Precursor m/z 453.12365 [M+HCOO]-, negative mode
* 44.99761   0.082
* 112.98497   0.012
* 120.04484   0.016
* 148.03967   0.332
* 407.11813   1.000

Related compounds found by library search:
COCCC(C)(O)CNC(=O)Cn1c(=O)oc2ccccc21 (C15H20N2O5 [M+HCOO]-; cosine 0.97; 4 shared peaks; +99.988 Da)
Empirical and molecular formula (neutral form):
C21H20N4O3S
Mass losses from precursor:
CH2O2 (formic acid from the adduct) to 407.11813
Top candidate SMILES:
O=C(Cn1c(=O)oc2ccccc21)NCCn1nc(-c2cccs2)cc1C1CC1
Which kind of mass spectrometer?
Orbitrap ID-X
Collision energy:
20% (normalized)
